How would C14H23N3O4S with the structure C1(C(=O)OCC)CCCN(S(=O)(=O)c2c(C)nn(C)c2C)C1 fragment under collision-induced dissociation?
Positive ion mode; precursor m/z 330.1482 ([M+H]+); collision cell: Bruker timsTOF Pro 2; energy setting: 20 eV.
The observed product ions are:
strong (>30%): 164.038 [C5H10NO3S+] 173.039 220.064 [C8H14NO4S+] 256.112 [C11H18N3O2S+] 284.107 [C12H18N3O3S+] 330.149 [C14H24N3O4S+]
medium (5-30%): 192.033 [C6H10NO4S+] 192.069 [C7H14NO3S+]
CCS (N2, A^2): 171.1
